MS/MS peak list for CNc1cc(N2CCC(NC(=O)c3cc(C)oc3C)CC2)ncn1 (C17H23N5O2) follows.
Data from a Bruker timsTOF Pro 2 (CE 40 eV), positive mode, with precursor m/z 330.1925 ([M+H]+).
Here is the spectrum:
- below 5%: 81.0341 [C5H5O+],163.0983 [C8H11N4+]
- 5-30%: 137.0826 [C6H9N4+],191.1295 [C10H15N4+]
- above 30% of base peak: 123.0446 [C7H7O2+]
Ion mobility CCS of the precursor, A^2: 191.6
